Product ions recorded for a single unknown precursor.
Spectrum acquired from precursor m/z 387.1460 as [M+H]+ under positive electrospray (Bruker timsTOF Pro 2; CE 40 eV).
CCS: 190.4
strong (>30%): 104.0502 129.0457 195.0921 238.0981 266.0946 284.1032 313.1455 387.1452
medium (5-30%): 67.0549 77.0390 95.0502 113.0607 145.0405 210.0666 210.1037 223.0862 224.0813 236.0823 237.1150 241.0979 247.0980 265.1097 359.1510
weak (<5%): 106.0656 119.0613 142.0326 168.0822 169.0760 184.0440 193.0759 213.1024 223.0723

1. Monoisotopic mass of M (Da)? 386.1379
2. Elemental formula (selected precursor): C22H19N4O3+
3. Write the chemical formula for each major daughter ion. 359.1510 C21H19N4O2+, 313.1455 C20H17N4+, 247.0980 C15H11N4+, 77.0390 C6H5+, 67.0549 C5H7+
4. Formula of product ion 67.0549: C5H7+
5. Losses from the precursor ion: CO (carbon monoxide) to 359.1510
6. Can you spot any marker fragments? 77.0390 = phenyl
7. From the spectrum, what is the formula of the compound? C22H18N4O3
8. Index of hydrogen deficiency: 16
9. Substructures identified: carboxylic acid, benzene ring, pyrimidine
10. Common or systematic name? 3-{2-oxo-3-phenyl-2H-[1,2,4]triazino[2,3-c]quinazolin-6-yl}cyclopentane-1-carboxylic acid
11. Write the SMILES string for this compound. O=C(O)C1CCC(c2nc3ccccc3c3nc(=O)c(-c4ccccc4)nn23)C1
